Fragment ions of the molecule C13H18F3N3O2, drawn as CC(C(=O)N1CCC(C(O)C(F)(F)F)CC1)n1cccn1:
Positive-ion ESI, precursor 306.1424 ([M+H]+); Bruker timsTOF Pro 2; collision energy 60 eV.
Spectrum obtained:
over 30% at m/z 210.1114	95.0613.
5 to 30% at m/z 182.0799	164.0691	154.0485	137.0221	136.0382	127.0362	115.0361	109.0455	96.0816.
up to 5% at m/z 184.0954.
Ion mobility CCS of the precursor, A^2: 165.8
